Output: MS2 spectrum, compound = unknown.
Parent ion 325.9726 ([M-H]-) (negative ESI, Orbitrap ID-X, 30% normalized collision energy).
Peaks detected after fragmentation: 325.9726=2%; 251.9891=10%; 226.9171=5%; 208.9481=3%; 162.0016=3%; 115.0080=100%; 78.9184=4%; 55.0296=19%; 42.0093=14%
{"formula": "C10H10BrN5OS", "smiles": "Cn1nnnc1SCC(=O)Nc1cccc(Br)c1"}
